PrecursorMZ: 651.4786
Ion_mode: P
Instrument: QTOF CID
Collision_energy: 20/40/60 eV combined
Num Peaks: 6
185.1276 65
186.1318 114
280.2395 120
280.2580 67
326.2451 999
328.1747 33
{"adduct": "[2M+H]+", "formula": "C17H31N3O3", "fragments": "326.2451 C17H32N3O3+; 280.2395 C16H30N3O+; 185.1276 C9H17N2O2+", "rdbe": "4", "name": "2-(4-{[(3-methylcyclohexyl)carbamoyl]methyl}piperazin-1-yl)butanoic acid", "smiles": "CCC(C(=O)O)N1CCN(CC(=O)NC2CCCC(C)C2)CC1"}
